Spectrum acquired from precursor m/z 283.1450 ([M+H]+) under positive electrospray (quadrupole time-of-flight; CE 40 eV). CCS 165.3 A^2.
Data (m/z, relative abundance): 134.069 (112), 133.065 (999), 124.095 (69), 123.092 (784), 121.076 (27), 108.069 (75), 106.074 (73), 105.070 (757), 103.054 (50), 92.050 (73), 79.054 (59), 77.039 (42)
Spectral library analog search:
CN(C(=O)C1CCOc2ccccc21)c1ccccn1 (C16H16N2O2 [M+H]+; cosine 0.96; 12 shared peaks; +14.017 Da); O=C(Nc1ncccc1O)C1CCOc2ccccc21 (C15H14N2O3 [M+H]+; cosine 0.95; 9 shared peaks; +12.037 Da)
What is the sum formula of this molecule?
C17H18N2O2
Precursor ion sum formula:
C17H19N2O2+
Formula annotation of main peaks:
133.065 C9H9O+, 123.092 C7H11N2+, 108.069 C6H8N2+, 105.070 C8H9+, 92.050 C6H6N+
Structurally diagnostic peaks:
77.039 = phenyl
Enter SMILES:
Cc1cccc(N(C)C(=O)C2CCOc3ccccc32)n1
